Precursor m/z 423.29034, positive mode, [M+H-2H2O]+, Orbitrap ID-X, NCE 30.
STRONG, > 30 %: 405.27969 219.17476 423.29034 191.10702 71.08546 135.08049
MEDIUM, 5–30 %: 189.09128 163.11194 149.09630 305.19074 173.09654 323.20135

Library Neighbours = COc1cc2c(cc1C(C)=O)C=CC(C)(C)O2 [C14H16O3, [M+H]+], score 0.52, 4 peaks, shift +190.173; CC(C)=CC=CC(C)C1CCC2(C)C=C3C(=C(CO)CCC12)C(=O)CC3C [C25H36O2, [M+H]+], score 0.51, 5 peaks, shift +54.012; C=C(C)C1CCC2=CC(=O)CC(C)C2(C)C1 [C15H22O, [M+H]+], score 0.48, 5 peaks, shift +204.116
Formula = C28H42O5
Neutral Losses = H2O (water) to 405.27969
Np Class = Terpenoids > Steroids
Smiles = C1C(C(O)C(C)C(C)C)C(C)C2CCC3=C4C=CC5(O)CC(O)CCC5(C)C4(O)C(=O)CC132
Name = 3,5,9,23-Tetrahydroxy-18,22-cycloergosta-6,8(14)-dien-11-one
